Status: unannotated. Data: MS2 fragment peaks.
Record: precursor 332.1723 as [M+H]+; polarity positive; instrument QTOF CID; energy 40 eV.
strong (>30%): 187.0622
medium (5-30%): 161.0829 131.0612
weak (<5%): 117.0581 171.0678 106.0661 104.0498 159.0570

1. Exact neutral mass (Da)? 331.1644
2. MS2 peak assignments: 187.0622 C9H7N4O+, 161.0829 C8H9N4+, 131.0612 C8H7N2+
3. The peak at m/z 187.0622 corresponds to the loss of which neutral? C7H15NO2
4. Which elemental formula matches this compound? C16H21N5O3
5. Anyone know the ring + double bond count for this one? 9
6. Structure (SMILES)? O=C(Nc1c[nH]nc1-c1ccccn1)C(=O)NCC(O)C(C)(C)C
